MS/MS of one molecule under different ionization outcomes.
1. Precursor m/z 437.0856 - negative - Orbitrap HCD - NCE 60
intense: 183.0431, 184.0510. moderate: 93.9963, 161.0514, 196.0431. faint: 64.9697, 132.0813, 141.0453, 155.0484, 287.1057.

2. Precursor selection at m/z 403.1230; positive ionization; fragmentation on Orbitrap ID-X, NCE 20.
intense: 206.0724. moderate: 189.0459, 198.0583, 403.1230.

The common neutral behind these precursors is 402.1162 from 437.0856 as [M+Cl]-, 402.1157 from 403.1230 as [M+H]+.
Question: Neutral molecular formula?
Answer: C19H19FN4O3S
Question: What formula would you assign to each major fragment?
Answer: from the [M+Cl]- precursor, 196.0431 C9H10NO2S-; 184.0510 C10H6N3O-; 132.0813 C9H10N-; 93.9963 CH4NO2S-
Question: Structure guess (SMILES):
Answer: CNS(=O)(=O)c1cccc(C(C)NC(=O)c2cn[nH]c2-c2ccccc2F)c1
